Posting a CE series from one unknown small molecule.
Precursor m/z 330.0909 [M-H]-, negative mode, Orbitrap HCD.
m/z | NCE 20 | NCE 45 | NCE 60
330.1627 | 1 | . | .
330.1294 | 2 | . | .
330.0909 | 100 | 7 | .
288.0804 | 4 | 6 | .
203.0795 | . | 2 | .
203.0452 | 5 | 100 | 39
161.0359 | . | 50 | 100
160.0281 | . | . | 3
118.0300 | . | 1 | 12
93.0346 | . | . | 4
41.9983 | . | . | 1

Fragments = 118.0300 C7H4NO-
Formula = C16H17N3O3S
Smiles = CC(=O)Oc1cccc(C(=O)Nc2nnc(C3CCCC3)s2)c1
